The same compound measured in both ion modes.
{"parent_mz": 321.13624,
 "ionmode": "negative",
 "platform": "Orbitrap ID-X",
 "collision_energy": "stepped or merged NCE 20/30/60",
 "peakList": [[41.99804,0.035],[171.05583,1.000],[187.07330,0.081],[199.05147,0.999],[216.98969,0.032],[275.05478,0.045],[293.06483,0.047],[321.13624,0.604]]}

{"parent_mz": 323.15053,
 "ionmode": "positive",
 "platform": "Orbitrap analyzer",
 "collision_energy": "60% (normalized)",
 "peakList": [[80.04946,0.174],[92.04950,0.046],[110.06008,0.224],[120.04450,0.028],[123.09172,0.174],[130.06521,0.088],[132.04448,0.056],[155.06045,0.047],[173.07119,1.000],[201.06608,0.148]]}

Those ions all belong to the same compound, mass 322.1435 from 321.13624 as [M-H]-, 322.1433 from 323.15053 as [M+H]+.
{"formula": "C18H18N4O2", "fragments": "from the [M+H]+ precursor, 201.06608 C11H9N2O2+, 173.07119 C10H9N2O+, 132.04448 C8H6NO+, 123.09172 C7H11N2+, 80.04946 C5H6N+", "smiles": "CN(Cc1ccccn1)C(=O)CCc1nc2ccccc2c(=O)[nH]1"}
